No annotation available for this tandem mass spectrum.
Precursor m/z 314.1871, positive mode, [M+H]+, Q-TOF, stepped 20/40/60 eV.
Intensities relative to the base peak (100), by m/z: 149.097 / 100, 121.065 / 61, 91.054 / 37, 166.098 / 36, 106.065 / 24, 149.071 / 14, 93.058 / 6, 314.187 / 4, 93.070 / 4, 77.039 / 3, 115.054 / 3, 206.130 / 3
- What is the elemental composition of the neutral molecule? C18H23N3O2
- What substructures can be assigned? methoxy, urea, benzene ring, pyridine
- Structure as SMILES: N(CCc1cccnc1)C(=O)NC(C)(C)c1ccccc1OC
- Identify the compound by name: 3-[2-(2-methoxyphenyl)propan-2-yl]-1-[2-(pyridin-3-yl)ethyl]urea
